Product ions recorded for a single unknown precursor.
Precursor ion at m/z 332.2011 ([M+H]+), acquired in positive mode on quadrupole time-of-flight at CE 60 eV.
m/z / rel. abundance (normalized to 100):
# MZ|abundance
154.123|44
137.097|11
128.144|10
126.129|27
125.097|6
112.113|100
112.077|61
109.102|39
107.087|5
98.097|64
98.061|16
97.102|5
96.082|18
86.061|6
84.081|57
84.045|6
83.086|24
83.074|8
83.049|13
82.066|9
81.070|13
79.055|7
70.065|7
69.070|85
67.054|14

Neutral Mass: 331.1930
Precursor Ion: C15H30N3O3S+
Fragments: 112.113 C7H14N+, 112.077 C6H10NO+, 98.097 C6H12N+, 84.081 C5H10N+, 69.070 C5H9+
Formula: C15H29N3O3S
Rdbe: 3
Groups: sulfonamide; urea
Smiles: CCS(=O)(=O)N1CC(CNC(=O)N2CCCC(C)(C)CC2)C1
Name: N-{[1-(ethanesulfonyl)azetidin-3-yl]methyl}-4,4-dimethylazepane-1-carboxamide
